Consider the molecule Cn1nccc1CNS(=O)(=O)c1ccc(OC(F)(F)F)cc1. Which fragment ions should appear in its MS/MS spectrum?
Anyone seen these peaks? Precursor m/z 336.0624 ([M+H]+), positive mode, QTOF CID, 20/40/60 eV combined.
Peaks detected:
81.0454=3
82.0530=3 C4H6N2+
83.0610=20 C4H7N2+
95.0297=7
95.0610=50
96.0580=10
110.0717=21 C5H8N3+
161.0215=5 C7H4F3O+
189.0275=6
224.9834=11 C7H4F3O3S+
254.0099=3 C8H7F3NO3S+
336.0634=100 C12H13F3N3O3S+
CCS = 174.2
